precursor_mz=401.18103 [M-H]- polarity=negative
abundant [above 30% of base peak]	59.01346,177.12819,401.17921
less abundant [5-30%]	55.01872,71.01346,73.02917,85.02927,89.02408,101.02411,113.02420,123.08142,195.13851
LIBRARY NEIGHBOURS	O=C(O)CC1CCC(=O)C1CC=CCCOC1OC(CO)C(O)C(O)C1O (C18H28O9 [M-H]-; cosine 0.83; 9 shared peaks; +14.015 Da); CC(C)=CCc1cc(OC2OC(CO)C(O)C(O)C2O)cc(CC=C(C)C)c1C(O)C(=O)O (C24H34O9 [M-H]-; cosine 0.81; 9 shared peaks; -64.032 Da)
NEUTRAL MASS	402.1890
CANDIDATE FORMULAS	C13H23FN10O4 (-1.2 ppm), C19H30O9 (-1.7 ppm), C14H27N8O4P (-2.4 ppm), C22H28FN2O2P (+2.6 ppm); 51 CHNOPSFCl formulas within 5 ppm
FORMULA	C19H30O9
PRECURSOR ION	C19H29O9-
FRAGMENTS	177.12819 C12H17O-; 101.02411 C4H5O3-; 71.01346 C3H3O2-; 59.01346 C2H3O2-; 55.01872 C3H3O-
RDBE	5
CLASS	Fatty Acyls / Fatty acyl glycosides
SMILES	CC(CCC1C(C(=O)O)=CC(=O)CC1(C)C)OC1OC(CO)C(O)C(O)C1O
INSTRUMENT	Orbitrap ID-X, MSn scans merged into one pseudo-MS2
COLLISION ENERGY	merged NCE 20/40/45/60
